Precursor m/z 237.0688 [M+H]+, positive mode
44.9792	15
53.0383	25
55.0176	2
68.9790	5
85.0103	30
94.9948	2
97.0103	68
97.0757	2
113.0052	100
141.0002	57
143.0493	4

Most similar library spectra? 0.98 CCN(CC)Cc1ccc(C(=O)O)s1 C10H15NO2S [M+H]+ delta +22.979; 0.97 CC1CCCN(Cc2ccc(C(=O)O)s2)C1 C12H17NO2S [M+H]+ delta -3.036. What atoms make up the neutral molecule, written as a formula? C11H12N2O2S. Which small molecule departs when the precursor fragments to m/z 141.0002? C5H8N2. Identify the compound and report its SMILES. c1(C)cc(C)n(Cc2ccc(C(=O)O)s2)n1. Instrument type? Orbitrap ID-X. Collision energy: 60% (normalized).
